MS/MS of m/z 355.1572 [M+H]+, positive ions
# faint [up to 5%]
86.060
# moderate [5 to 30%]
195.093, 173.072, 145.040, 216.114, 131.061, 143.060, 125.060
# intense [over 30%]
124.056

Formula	C19H19FN4O2
Fragments	195.093 C10H12FN2O+; 143.060 C9H7N2+; 124.056 C7H7FN+
Smiles	CN(CCC(=O)Nc1ccccc1C#N)CC(=O)Nc1cccc(F)c1
Instrument	Bruker timsTOF Pro 2
Collision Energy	40 eV
Ccs	185.7
